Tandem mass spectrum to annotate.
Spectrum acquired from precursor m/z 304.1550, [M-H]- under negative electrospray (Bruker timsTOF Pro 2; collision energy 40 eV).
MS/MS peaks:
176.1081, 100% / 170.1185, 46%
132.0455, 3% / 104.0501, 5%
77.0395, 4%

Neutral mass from [M-H]-: 304.1550 + 1.0073 = 305.1623 Da.
Taking C17H23NO4 from the 18 candidates at 10 ppm (-1.4 ppm error, RDBE 7).
Fragment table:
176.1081 C11H14NO-, loss of C6H8O3
170.1185 C9H16NO2-, loss of C8H6O2
132.0455 C8H6NO-, loss of C9H16O3
104.0501 C7H6N-, loss of C10H16O4
77.0395 C6H5-, loss of C11H17NO4
Identified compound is 3-{[2-methyl-2-(oxan-2-yl)propanamido]methyl}benzoic acid; C17H23NO4; CC(C)(C(=O)NCc1cccc(C(=O)O)c1)C1CCCCO1
